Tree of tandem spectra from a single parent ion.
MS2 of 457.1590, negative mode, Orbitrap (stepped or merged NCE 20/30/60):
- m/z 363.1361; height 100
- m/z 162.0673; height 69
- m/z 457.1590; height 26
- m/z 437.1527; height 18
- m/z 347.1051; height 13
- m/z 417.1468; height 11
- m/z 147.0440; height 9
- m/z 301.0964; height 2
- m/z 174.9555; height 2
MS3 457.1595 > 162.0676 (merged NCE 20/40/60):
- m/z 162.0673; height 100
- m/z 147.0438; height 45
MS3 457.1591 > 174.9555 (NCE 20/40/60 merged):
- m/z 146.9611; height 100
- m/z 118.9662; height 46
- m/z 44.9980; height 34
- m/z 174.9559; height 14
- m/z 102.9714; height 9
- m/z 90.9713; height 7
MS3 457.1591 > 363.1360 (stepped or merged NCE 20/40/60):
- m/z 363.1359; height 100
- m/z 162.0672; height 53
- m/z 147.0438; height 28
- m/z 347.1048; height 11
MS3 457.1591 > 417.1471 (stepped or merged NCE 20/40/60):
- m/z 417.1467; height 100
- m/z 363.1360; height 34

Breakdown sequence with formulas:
C22H20F3N6O2- -(F2H2)-> C22H18FN6O2-
Adduct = [M-H]-
Formula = C22H21F3N6O2
Class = Anilides
Smiles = N(c1ccc(C)cc1NC(=O)C=C)c1nc(Nc2cc(OC)ncc2C)ncc1C(F)(F)F
